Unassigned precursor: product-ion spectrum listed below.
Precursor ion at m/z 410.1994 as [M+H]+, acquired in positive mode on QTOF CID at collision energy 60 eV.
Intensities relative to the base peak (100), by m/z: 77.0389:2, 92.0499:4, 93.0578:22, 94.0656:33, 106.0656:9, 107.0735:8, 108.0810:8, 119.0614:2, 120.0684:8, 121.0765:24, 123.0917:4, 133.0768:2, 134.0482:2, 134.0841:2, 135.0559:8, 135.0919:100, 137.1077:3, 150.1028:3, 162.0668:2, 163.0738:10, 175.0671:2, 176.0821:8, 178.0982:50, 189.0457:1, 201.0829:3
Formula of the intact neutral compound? C22H24FN5O2
Structure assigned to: (2S,3S)-N-{[6-(dimethylamino)pyridin-3-yl]methyl}-2-[1-(2-fluorophenyl)-1H-pyrazol-4-yl]oxolane-3-carboxamide
Give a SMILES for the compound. CN(C)c1ccc(CNC(=O)C2CCOC2c2cnn(-c3ccccc3F)c2)cn1
